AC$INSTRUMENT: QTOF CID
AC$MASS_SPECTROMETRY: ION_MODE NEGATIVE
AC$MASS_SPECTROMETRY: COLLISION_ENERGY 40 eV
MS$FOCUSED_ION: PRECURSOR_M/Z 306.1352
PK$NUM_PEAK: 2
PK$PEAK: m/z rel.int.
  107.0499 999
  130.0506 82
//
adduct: [M-H]-
formula: C16H21NO5
smiles: O(CCCC(=O)N1CCOCC1C(=O)O)c1ccccc1C
